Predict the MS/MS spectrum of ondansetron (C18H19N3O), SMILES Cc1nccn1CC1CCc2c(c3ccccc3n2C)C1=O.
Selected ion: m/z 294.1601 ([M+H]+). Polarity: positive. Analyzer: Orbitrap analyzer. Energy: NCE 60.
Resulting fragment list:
42.0338:11 128.0619:2 129.0697:3 143.0727:12 143.0854:2 154.0650:3 155.0727:4 167.0728:13 168.0807:13 169.0886:23 170.0963:100 171.0677:8 182.0963:15 184.1119:46
